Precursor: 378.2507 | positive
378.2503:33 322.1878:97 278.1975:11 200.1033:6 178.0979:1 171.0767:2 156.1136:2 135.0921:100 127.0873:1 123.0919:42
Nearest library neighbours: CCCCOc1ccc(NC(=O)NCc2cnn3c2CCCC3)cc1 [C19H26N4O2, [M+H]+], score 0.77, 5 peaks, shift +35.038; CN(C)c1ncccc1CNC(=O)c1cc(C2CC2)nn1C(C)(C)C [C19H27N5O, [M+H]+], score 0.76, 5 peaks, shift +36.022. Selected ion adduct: [M+H]+. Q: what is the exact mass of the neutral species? 377.2427. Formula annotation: C19H31N5O3. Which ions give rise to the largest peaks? 322.1878 C15H24N5O3+; 135.0921 C8H11N2+; 123.0919 C7H11N2+. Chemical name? tert-butyl N-[1-({[6-(dimethylamino)pyridin-3-yl]methyl}carbamoyl)piperidin-3-yl]carbamate. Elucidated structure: N1(C(=O)NCc2ccc(N(C)C)nc2)CCCC(NC(=O)OC(C)(C)C)C1. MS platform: Bruker timsTOF Pro 2. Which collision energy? 20 eV. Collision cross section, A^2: 188.3.
